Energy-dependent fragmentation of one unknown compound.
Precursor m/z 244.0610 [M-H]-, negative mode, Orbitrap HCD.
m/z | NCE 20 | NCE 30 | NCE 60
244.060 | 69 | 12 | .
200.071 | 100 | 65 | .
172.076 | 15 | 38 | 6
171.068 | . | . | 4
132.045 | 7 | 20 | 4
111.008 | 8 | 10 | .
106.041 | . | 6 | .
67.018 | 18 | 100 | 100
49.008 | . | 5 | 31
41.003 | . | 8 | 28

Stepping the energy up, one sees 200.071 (C12H10NO2-) lose its lead to 67.018 (C4H3O-).
Formula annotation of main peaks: 200.071 C12H10NO2-, 172.076 C11H10NO-, 132.045 C8H6NO-, 67.018 C4H3O-, 49.008 C4H-. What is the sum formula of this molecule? C13H11NO4. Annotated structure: Cc1cccc(C(=O)O)c1NC(=O)c1ccco1.
